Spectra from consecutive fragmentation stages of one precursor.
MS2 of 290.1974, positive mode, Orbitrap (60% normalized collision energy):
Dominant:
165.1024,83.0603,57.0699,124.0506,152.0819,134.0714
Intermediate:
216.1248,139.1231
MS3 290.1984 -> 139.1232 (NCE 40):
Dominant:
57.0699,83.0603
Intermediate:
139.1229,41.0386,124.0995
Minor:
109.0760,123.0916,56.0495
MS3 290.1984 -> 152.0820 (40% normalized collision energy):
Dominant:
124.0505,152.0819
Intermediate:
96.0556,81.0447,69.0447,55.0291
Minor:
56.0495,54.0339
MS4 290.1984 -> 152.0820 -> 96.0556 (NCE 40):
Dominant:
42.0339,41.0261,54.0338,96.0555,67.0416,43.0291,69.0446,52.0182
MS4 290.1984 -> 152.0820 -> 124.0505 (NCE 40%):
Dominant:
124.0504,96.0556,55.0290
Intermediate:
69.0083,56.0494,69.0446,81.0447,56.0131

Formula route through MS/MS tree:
C15H24N5O+ -(C7H9N3O)-> C8H15N2+
C15H24N5O+ -(C8H14N2)-> C7H10N3O+ -(C3H4O)-> C4H6N3+
C15H24N5O+ -(C8H14N2)-> C7H10N3O+ -(C2H4)-> C5H6N3O+
- Fragmented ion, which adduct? [M+H]+
- Candidate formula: C15H23N5O
- Suggested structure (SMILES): CCc1[nH]nc(NC(=O)c2cc(C(C)(C)C)nn2C)c1C
